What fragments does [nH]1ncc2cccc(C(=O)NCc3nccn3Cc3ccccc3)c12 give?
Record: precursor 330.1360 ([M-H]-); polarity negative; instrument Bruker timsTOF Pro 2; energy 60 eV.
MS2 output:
67.0314 44 C3H3N2-
92.0253 102 C4H2N3-
94.0408 768 C4H4N3-
116.0373 680 C7H4N2-
117.0450 999 C7H5N2-
143.0390 51
157.0792 31
169.0750 27 C11H9N2-
196.0639 39
CCS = 176.4
